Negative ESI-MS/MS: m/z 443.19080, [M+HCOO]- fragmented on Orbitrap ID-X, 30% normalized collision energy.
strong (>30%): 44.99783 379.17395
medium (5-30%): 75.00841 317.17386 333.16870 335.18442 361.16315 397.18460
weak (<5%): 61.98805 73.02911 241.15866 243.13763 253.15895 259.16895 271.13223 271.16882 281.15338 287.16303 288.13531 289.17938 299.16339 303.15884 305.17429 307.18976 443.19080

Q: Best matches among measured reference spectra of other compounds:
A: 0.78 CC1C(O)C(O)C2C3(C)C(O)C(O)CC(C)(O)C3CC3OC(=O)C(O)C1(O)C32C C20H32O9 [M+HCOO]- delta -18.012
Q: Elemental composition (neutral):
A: C20H30O8
Q: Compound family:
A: Lipids and lipid-like molecules > Prenol lipids > Terpene lactones
Q: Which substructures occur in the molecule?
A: lactone, alcohol
Q: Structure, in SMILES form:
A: CC1=C2CC3OC(=O)C(O)C4(O)C(C)C(O)C(O)C(C2(C)C(O)C(O)C1)C34C
Q: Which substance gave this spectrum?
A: Picras-4-en-16-one, 1,2,11,12,14,15-hexahydroxy-, (1beta,2alpha,9xi,11beta,12alpha,15beta)-
